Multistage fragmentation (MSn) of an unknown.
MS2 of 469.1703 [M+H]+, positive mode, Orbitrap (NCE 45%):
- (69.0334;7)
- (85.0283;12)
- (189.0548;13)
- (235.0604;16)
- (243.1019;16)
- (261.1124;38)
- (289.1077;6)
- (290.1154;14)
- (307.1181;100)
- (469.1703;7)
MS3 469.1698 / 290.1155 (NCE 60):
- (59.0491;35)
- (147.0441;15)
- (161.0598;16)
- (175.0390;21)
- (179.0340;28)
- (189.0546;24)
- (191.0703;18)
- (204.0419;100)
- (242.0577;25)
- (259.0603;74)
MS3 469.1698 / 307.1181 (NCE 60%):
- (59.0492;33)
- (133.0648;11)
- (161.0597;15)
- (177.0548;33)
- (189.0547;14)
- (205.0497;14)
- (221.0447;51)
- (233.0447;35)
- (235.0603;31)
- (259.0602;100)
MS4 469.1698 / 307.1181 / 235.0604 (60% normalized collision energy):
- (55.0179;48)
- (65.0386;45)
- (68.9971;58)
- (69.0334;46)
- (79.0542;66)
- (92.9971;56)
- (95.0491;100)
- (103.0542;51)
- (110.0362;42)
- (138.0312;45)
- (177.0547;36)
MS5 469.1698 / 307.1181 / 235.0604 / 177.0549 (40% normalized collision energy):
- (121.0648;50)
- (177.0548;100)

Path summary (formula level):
C22H29O11+, minus C6H11O6 gives C16H18O5+
C22H29O11+, minus C6H10O5 gives C16H19O6+, minus C4H8O gives C12H11O5+, minus C2H2O2 gives C10H9O3+
Formula: C22H28O11
Class: Organoheterocyclic compounds > Benzopyrans > 1-benzopyrans
Np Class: Polyketides / Chromanes / Chromones
Name: Prim-O-glucosylcimifugin
Smiles: COc1c2c(cc3oc(COC4OC(CO)C(O)C(O)C4O)cc(=O)c13)OC(C(C)(C)O)C2
